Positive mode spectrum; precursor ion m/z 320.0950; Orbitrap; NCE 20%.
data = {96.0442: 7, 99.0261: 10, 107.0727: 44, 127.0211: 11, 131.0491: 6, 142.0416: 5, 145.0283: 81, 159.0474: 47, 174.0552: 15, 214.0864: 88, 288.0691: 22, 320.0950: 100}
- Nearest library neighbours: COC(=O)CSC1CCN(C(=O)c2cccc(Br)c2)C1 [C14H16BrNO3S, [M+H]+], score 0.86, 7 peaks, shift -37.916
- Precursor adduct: [M+H]+
- Possible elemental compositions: C16H17NO4S (-0.3 ppm), C11H24Cl2NO3P (+2.0 ppm), C11H20F3NO2S2 (-3.2 ppm); 31 CHNOPSFCl formulas within 5 ppm
- Which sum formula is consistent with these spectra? C16H17NO4S
- Assign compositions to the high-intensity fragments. 288.0691 C15H14NO3S+, 214.0864 C13H12NO2+, 174.0552 C10H8NO2+, 159.0474 C7H11O2S+, 145.0283 C9H5O2+
- Structure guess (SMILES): COC(=O)CSC1CCN(C(=O)c2cc3ccccc3o2)C1
